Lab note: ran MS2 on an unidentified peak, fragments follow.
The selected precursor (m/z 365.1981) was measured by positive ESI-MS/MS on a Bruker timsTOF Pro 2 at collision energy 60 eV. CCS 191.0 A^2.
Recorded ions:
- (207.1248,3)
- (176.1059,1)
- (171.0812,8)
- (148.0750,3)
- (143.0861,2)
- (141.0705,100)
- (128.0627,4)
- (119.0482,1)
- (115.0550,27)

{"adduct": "[M+H]+", "formula": "C21H24N4O2", "smiles": "COc1ccc2ccccc2c1CNc1cc(N2CCCC2CO)ncn1"}
